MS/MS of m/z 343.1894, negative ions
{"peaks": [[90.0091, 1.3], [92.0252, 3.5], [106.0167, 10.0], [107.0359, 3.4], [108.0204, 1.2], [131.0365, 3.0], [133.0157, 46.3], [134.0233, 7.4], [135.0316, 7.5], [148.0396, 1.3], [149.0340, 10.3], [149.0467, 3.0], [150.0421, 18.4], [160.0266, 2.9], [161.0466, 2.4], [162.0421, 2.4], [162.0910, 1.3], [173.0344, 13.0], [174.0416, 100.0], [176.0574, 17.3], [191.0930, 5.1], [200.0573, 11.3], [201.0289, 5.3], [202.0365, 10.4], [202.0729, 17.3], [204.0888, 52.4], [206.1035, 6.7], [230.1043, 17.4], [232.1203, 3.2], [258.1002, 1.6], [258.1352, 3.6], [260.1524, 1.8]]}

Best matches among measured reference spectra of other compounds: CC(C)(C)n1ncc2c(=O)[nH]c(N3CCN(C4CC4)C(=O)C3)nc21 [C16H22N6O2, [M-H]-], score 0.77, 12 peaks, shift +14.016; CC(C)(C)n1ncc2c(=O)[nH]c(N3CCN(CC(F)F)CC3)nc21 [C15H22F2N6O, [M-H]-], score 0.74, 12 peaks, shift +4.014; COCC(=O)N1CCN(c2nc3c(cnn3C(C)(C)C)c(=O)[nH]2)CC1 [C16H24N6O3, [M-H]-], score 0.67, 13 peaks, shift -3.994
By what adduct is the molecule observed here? [M-H]-
Possible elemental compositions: C17H24N6O2 (+1.8 ppm), C12H24F4N6O (+5.5 ppm), C12H30FN4O4P (-6.4 ppm), C15H23F3N6 (+8.9 ppm), C22H24N4 (-9.9 ppm); 39 CHNOPSFCl formulas within 10 ppm
Suggest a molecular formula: C17H24N6O2
Which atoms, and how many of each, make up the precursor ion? C17H23N6O2-
Major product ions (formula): 204.0888 C9H10N5O-; 174.0416 C7H4N5O-; 133.0157 C5HN4O-
Which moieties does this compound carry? amide, pyrrolidine, pyrazole, pyrimidine
Which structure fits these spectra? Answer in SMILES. CC(C)(C)n1ncc2c(=O)[nH]c(N3CCCC3C(=O)NC3CC3)nc21
Instrument: Bruker timsTOF Pro 2
CE: 60 eV
CCS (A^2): 187.1
